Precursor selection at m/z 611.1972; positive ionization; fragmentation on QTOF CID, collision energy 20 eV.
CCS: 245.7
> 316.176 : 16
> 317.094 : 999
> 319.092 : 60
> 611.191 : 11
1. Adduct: [2M+Na]+
2. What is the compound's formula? C14H18N2O3S
3. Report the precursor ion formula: C28H36N4NaO6S2+
